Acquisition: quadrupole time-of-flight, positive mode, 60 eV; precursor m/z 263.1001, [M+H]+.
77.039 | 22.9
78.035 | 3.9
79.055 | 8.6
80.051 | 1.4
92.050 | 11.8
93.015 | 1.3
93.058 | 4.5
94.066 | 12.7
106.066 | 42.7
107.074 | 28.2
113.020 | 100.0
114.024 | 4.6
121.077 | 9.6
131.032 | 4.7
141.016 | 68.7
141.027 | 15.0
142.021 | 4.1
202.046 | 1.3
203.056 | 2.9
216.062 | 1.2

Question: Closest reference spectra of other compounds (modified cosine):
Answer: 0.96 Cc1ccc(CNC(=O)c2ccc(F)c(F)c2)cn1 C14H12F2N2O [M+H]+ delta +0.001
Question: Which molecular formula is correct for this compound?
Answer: C14H12F2N2O
Question: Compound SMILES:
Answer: c1(CNC(=O)c2ccc(F)cc2F)ccc(C)nc1
